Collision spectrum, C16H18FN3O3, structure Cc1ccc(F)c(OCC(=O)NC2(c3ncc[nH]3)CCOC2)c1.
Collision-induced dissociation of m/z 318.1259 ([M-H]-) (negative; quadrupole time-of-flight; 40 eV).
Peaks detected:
(162.056;5) "C9H8NO2-",(135.057;15) "C7H7N2O-",(134.061;13) "C8H8NO-",(132.046;10) "C8H6NO-",(125.042;59) "C7H6FO-",
(124.057;100) "C7H7FN-",(107.062;19) "C6H7N2-",(106.066;6) "C7H8N-"
Ion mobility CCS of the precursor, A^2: 170.8
